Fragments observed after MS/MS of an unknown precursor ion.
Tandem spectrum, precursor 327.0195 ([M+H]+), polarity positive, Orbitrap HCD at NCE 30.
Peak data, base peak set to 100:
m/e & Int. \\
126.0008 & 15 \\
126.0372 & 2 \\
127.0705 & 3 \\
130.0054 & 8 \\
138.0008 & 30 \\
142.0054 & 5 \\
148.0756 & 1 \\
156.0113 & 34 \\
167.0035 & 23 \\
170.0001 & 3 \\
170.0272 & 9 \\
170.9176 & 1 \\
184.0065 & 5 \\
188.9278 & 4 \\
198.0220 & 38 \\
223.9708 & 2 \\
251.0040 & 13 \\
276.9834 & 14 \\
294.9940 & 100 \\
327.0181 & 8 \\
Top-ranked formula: C13H11ClN2O4S. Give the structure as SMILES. COC(=O)c1sccc1NC(=O)COc1cncc(Cl)c1. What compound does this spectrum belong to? methyl 3-({[(5-chloro-3-pyridinyl)oxy]acetyl}amino)-2-thiophenecarboxylate.
